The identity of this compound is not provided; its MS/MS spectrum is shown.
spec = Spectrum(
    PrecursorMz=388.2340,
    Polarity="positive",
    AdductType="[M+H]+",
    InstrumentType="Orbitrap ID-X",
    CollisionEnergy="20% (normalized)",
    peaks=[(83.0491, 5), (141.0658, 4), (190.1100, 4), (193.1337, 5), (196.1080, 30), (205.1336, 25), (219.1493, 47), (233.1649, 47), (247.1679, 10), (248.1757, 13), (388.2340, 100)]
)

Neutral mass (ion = [M+H]+): 388.2340 - 1.0073 = 387.2267 Da.
5 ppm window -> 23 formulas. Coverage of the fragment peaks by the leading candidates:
C20H29N5O3 -0.8 ppm, 100%
C11H31FN9O3P -1.1 ppm, 80%
C15H30ClN9O +1.4 ppm, 98%
C14H30N9O2P +1.8 ppm, 100%
C17H30FN5O4 -3.8 ppm, 100%
Tied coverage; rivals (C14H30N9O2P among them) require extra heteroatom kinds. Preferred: C20H29N5O3, -0.8 ppm, RDBE 9.
Fragments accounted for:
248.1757 C14H22N3O+, loss of C6H8N2O2
233.1649 C14H21N2O+, loss of C6H9N3O2
219.1493 C13H19N2O+, loss of C7H11N3O2
205.1336 C12H17N2O+, loss of C8H13N3O2
196.1080 C9H14N3O2+, loss of C11H16N2O
193.1337 C11H17N2O+, loss of C9H13N3O2
141.0658 C6H9N2O2+, loss of C14H21N3O
What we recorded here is urapidil, with formula C20H29N5O3 and SMILES COc1ccccc1N1CCN(CCCNc2cc(=O)n(C)c(=O)n2C)CC1.
